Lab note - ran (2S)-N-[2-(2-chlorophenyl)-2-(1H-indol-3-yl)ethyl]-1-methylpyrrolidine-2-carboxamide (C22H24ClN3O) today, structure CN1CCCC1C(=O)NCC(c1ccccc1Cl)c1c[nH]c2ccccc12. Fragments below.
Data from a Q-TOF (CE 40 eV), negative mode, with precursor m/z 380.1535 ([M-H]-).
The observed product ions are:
380.1541 12 C22H23ClN3O-
268.1453 100 C16H18N3O-
240.0675 5
240.0580 27 C15H11ClN-
239.0519 34
204.0821 24 C15H10N-
203.0723 3 C15H9N-
157.0774 49 C10H9N2-
156.0720 3
130.0671 5 C9H8N-
127.0880 77 C6H11N2O-
116.0496 2 C8H6N-
CCS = 191.4
